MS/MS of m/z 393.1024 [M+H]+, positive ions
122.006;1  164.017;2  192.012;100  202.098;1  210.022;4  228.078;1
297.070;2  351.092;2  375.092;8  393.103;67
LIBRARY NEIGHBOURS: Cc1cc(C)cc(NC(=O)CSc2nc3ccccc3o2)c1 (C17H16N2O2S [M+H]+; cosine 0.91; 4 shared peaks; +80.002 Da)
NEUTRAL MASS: 392.0943
FORMULA: C20H16N4O3S
NAME: 5-methyl-N-[2-methyl-4-(pyrimidin-2-yloxy)phenyl]-2-(thiophen-2-yl)-1,3-oxazole-4-carboxamide
SMILES: Cc1cc(Oc2ncccn2)ccc1NC(=O)c1nc(-c2cccs2)oc1C
INSTRUMENT: Bruker timsTOF Pro 2
COLLISION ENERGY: 20 eV
CCS: 202.1
